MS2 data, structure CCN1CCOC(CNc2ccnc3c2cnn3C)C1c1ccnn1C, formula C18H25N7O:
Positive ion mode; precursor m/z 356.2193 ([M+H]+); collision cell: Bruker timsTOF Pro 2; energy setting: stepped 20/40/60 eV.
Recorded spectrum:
- above 30% of base peak: 161.083 [C8H9N4+],356.220 [C18H26N7O+]
- 5-30%: 114.092 [C6H12NO+],125.071 [C6H9N2O+],126.092 [C7H12NO+],133.063
- below 5%: 83.061 [C4H7N2+],196.145 [C10H18N3O+],134.072 [C7H8N3+],132.056 [C7H6N3+],100.076 [C5H10NO+],148.075 [C9H10NO+]
Collision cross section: 185.2
